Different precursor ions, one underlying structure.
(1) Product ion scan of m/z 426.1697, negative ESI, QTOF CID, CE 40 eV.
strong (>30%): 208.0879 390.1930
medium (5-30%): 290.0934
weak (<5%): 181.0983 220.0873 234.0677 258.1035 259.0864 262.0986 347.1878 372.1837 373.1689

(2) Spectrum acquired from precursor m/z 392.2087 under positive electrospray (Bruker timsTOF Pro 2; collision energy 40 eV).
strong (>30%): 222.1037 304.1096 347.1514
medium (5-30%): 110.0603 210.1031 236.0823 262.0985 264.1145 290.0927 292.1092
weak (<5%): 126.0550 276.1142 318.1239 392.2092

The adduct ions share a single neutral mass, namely 391.2003 from 426.1697 as [M+Cl]-, 391.2014 from 392.2087 as [M+H]+.
{"formula": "C22H25N5O2", "fragments": "from the [M+Cl]- precursor, 390.1930 C22H24N5O2-; 290.0934 C17H12N3O2-; 262.0986 C16H12N3O-; 208.0879 C13H10N3-; 181.0983 C9H13N2O2-", "smiles": "CN(C)CCN1CC(C(=O)Nc2cccc(-c3nc4ccccc4[nH]3)c2)CC1=O"}
